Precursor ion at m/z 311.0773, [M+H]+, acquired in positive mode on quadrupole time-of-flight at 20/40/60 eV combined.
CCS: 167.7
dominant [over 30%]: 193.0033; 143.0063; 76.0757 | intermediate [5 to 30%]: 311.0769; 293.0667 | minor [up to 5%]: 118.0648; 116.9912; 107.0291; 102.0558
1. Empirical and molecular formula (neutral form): C12H14ClF3N2O2
2. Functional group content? alcohol; urea; benzene ring; trifluoromethyl; aryl chloride
3. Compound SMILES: CN(CCO)C(=O)NC(c1ccc(Cl)cc1)C(F)(F)F
